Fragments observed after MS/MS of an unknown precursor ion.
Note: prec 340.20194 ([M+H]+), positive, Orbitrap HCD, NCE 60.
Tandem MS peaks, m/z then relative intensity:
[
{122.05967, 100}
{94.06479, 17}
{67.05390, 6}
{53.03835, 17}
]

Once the [M+H]+ adduct is accounted for, M = 340.20194 - 1.0073 = 339.1947 Da.
5 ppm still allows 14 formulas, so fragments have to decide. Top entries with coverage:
C20H25N3O2 0.0 ppm, 100%
C17H26FN3O3 -3.4 ppm, 100%
C13H22FN9O +4.5 ppm, 100%
C18H30NO3P -4.9 ppm, 100%
Candidate C20H25N3O2 preferred (0.0 ppm, RDBE 10); candidates such as C17H26FN3O3 achieve the same coverage only with more heteroatom kinds.
Consistent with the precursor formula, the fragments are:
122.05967 C7H8NO+, loss of C13H18N2O
94.06479 C6H8N+, loss of C14H18N2O2
67.05390 C5H7+, loss of C15H19N3O2
53.03835 C4H5+, loss of C16H21N3O2
Compound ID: 1-{4-[(6-METHOXYPYRIDIN-3-YL)METHYL]PIPERAZIN-1-YL}-3-PHENYLPROPAN-1-ONE; molecular formula C20H25N3O2; SMILES COc1ccc(CN2CCN(C(=O)CCc3ccccc3)CC2)cn1
Closely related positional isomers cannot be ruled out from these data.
